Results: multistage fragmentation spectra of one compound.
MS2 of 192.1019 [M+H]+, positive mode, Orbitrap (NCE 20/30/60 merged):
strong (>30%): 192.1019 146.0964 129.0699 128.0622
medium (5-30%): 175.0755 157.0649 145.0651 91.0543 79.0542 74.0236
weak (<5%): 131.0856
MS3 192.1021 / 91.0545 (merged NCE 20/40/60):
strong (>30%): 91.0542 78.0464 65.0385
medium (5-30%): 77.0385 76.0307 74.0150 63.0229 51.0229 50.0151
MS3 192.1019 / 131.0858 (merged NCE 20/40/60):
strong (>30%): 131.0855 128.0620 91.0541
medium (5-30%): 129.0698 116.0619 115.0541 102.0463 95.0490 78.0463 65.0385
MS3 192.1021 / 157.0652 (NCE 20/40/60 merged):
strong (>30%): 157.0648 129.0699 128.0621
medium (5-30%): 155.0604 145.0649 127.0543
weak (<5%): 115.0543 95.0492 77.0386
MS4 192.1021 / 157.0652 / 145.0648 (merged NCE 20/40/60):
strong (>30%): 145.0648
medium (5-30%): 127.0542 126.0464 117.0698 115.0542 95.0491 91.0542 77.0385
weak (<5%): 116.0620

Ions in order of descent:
C11H14NO2+, minus C4H7NO2 gives C7H7+
C11H14NO2+, minus CH3NO2 gives C10H11+
C11H14NO2+, minus H5NO gives C11H9O+, minus C gives C10H9O+
{"formula": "C11H13NO2", "smiles": "O=C(O)C1CCC(c2ccccc2)N1"}
